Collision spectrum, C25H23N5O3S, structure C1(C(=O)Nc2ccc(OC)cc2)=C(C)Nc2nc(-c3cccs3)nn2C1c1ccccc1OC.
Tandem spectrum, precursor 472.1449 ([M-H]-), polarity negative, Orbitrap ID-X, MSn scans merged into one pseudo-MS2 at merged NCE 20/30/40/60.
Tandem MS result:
41.0144; 0.10
106.0411; 0.08
117.0346; 0.06
144.0456; 0.06
164.0163; 0.08
165.0240; 0.11
170.0613; 0.13
171.0690; 0.33
183.0563; 0.07
189.0240; 0.07
198.0673; 0.05
199.0751; 0.07
215.0396; 0.69
224.0590; 0.06
293.0504; 0.18
307.0658; 0.97
323.0967; 1.00
335.0606; 0.61
350.0836; 0.10
472.1443; 0.26
